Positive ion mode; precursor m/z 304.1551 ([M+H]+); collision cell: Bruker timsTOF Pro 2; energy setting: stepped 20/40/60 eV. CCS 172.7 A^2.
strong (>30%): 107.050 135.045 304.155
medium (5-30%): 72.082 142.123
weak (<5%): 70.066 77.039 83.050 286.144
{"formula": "C17H21NO4", "groups": "carboxylic acid, amide, benzene ring", "smiles": "O=C(O)c1ccc(CC(=O)N(CC2CCOC2)C2CC2)cc1"}
